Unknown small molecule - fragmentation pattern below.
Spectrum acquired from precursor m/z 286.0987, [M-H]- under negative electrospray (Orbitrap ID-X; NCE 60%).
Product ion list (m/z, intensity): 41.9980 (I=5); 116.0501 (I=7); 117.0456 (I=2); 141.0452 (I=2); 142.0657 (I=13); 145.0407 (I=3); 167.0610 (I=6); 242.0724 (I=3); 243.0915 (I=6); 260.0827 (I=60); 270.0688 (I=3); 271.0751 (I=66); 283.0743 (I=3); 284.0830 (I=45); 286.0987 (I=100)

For [M-H]- the neutral molecule weighs 286.0987 + 1.0073 = 287.1060.
Formula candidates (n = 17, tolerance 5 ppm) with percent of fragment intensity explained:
C18H13N3O +0.4 ppm, 99%
C8H11F2N9O +1.8 ppm, 99%
C10H17N5O3S +2.7 ppm, 99%
Rather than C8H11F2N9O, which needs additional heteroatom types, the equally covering C18H13N3O is selected (+0.4 ppm, RDBE 14).
Breaking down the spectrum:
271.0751 C17H9N3O-, loss of CH3
260.0827 C16H10N3O-, loss of acetylene (C2H2)
142.0657 C10H8N-, loss of C8H4N2O
116.0501 C8H6N-, loss of C10H6N2O
41.9980 CNO-, loss of C17H12N2; cyanate
Fragment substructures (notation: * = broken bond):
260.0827 *c1c(-c2cc3ccncc3c(=O)n2*)[nH]c2ccccc12
142.0657 *CCc1c(*)[nH]c2ccccc12
116.0501 *c1[nH]c2ccccc2c1*
NP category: Alkaloids / Tryptophan alkaloids
What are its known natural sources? Sarcocephalus latifolius, Sarcocephalus pobeguinii, Nauclea parva and 1 more
Thus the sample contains Parvine (C18H13N3O), drawn as O=c1c2cnccc2cc2n1CCc1c-2[nH]c2ccccc12.
